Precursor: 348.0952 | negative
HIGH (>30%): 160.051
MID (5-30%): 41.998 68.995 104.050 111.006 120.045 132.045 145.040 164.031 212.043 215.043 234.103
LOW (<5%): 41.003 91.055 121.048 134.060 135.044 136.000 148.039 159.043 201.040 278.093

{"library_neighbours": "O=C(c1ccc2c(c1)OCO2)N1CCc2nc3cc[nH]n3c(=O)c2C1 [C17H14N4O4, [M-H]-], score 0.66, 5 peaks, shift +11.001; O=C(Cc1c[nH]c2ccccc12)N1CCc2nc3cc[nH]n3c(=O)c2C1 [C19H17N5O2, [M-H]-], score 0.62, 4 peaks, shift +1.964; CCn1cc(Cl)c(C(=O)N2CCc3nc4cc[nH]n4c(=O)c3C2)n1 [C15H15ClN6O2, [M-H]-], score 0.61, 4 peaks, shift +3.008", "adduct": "[M-H]-", "formula": "C17H14F3N3O2", "diagnostic_ions": "41.998 = cyanate", "rdbe": "11", "smiles": "Cc1cccc(C(=O)N2N=C(c3ccncc3)CC2(O)C(F)(F)F)c1", "instrument": "Orbitrap ID-X", "collision_energy": "NCE 60%"}
